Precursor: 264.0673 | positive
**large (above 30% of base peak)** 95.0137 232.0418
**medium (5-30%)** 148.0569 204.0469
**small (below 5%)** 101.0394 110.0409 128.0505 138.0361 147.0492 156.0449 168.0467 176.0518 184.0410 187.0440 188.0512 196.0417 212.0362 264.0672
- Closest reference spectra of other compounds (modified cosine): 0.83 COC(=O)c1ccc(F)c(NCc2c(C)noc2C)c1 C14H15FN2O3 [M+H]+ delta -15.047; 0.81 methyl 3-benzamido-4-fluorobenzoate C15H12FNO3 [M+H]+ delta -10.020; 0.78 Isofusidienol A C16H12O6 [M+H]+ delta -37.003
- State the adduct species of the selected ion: [M+H]+
- Proposed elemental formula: C13H10FNO4
- Best-matching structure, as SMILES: COC(=O)c1ccc(F)c(NC(=O)c2ccoc2)c1
- What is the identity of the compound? methyl 4-fluoro-3-(furan-3-amido)benzoate
- Instrument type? Bruker timsTOF Pro 2
- Collision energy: stepped 20/40/60 eV
- Collision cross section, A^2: 157.1
